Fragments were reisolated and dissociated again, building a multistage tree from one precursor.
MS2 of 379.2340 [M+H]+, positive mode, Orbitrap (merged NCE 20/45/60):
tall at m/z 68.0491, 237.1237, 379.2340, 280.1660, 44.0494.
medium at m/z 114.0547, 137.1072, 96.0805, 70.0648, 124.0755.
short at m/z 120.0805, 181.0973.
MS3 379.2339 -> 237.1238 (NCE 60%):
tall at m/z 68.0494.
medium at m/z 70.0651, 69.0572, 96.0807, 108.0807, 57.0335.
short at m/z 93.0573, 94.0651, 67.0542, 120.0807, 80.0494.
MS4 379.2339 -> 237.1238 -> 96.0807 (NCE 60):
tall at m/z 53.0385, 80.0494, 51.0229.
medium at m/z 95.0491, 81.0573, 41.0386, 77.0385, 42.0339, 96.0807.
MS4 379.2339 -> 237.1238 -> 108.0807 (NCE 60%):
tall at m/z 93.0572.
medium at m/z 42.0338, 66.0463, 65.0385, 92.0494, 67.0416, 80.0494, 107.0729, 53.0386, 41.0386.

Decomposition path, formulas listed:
C19H31N4O4+ -(C7H14N2O)-> C12H17N2O3+ -(C6H7NO3)-> C6H10N+
C19H31N4O4+ -(C7H14N2O)-> C12H17N2O3+ -(C5H7NO3)-> C7H10N+
{"formula": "C19H30N4O4", "smiles": "N1(C2CCN(CC(=O)N(C)C3CC3)CC2)C(=O)OC2CN(C(=O)CC)CC21"}
